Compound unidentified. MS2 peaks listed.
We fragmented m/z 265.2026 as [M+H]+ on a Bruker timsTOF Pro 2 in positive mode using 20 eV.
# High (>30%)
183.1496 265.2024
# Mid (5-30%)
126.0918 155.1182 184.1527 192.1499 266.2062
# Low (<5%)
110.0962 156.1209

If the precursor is [M+H]+, then M = 265.2026 - 1.0073 = 264.1953 Da.
6 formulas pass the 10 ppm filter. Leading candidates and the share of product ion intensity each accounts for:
C14H24N4O +1.2 ppm, 85%
C11H25FN4O2 -3.1 ppm, 0%
C13H28O5 +6.2 ppm, 0%
C7H21FN10 +7.0 ppm, 10%
Looks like C14H24N4O is the answer: fragments fit, +1.2 ppm, RDBE 5.
Here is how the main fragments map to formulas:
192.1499 C11H18N3+, loss of C3H7NO
183.1496 C10H19N2O+, loss of C4H6N2
155.1182 C8H15N2O+, loss of C6H10N2
126.0918 C7H12NO+, loss of C7H13N3
110.0962 C7H12N+, loss of C7H13N3O
Fragment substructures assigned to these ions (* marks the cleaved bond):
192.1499 *C1CCCN1CCCn1ccnc1C
183.1496 *CCCN1CCCC1C(=O)N(C)C
155.1182 *CN1CCCC1C(=O)N(C)C
110.0962 *CCCN1CCCC1*
Taken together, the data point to C1CCN(CCCn2ccnc2C)C1C(=O)N(C)C (C14H24N4O).
